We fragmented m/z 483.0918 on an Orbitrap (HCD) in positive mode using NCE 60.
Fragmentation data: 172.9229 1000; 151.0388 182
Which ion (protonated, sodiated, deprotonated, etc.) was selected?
[M+H]+
Neutral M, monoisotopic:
482.0841
From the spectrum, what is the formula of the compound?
C24H23BrN2O4
What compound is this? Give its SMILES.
CCOc1ccc(C(CNC(=O)c2ccc(Br)o2)c2c[nH]c3ccccc23)cc1OC
